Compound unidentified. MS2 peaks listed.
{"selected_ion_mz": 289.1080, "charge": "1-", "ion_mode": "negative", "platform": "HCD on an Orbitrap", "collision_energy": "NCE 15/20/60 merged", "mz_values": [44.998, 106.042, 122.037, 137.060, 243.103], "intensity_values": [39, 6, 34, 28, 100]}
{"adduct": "[M+HCOO]-", "formula": "C15H16O3", "smiles": "COc1cc(O)cc(CCc2ccccc2O)c1", "name": "Batatasin IV"}
